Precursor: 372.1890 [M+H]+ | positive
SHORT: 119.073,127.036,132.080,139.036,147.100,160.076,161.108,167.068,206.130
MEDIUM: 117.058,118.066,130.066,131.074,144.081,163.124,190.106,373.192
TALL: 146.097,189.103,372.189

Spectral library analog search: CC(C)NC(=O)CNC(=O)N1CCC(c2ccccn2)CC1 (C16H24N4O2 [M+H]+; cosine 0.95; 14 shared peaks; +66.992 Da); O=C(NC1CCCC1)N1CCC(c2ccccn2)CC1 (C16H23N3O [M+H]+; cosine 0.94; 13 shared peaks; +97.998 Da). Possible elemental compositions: C14H30ClN3O6 (-1.6 ppm), C21H23F2N3O (+2.2 ppm), C16H32ClFNO3P (+6.7 ppm), C13H31ClN5O3P (-9.6 ppm); 57 CHNOPSFCl formulas within 10 ppm. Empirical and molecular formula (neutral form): C21H23F2N3O. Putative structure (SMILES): O=C(NCC1(c2ccc(F)cc2F)CC1)N1CCC(c2ccccn2)CC1. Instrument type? Bruker timsTOF Pro 2. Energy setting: stepped 20/40/60 eV. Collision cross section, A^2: 177.4.
